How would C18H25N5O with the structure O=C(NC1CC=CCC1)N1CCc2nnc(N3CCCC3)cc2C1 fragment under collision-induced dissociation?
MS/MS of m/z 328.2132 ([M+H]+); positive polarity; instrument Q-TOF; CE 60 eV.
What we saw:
(107.0605) 0.201 "C6H7N2+"
(122.0717) 0.067 "C6H8N3+"
(133.0635) 0.094
(134.0717) 0.332 "C7H8N3+"
(135.0824) 0.112
(176.1189) 0.208 "C10H14N3+"
(177.1261) 0.195
(201.1143) 0.083 "C11H13N4+"
(202.1217) 0.356
(203.1296) 1.000 "C11H15N4+"
(205.1454) 0.245 "C11H17N4+"
CCS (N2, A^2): 187.6
